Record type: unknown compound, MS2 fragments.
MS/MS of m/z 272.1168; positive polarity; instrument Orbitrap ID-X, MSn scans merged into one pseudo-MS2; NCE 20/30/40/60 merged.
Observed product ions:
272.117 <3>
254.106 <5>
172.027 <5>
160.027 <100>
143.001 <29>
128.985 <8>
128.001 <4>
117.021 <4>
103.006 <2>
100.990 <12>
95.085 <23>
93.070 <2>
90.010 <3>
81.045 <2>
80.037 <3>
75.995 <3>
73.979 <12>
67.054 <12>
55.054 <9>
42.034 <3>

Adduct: [M+H]+
Neutral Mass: 271.1088
Formula: C12H18ClN3O2
Rdbe: 5
Groups: alcohol, methoxy, pyrimidine, aryl chloride
Smiles: COc1ncc(Cl)c(NCC2(O)CCCCC2)n1
